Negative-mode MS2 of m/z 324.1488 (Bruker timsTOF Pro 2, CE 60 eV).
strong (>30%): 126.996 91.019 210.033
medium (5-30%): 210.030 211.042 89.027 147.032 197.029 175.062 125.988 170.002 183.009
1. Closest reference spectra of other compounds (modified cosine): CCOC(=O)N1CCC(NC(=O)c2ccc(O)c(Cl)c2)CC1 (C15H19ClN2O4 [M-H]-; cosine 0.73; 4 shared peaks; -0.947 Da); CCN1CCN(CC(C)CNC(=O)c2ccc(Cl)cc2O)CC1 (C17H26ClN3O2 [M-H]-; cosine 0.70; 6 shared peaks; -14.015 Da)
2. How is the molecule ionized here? [M-H]-
3. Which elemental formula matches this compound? C16H24ClN3O2
4. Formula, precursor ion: C16H23ClN3O2-
5. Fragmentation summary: 210.033 C10H9ClNO2-; 170.002 C7H5ClNO2-; 126.996 C6H4ClO-; 91.019 C6H3O-; 89.027 C6H3N-
6. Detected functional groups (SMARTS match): amide; phenol; tertiary amine; benzene ring; piperazine; aryl chloride
7. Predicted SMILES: CC(CNC(=O)c1ccc(Cl)cc1O)CN1CCN(C)CC1
